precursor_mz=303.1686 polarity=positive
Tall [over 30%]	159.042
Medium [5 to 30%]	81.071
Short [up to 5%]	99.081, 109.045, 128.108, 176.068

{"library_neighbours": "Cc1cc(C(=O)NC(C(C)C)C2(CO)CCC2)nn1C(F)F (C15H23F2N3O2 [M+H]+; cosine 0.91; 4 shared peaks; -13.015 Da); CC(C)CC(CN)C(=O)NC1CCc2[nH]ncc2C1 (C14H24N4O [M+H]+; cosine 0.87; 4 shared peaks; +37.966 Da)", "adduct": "[M+H]+", "neutral_mass": "302.1606", "formula": "C15H21F3N2O", "fragments": "159.042 C8H6F3+, 109.045 C7H6F+, 81.071 C6H9+", "smiles": "CC(C)CC(CN)C(=O)NCc1ccc(C(F)(F)F)cc1", "instrument": "Bruker timsTOF Pro 2", "collision_energy": "40 eV", "ccs": "177.9"}
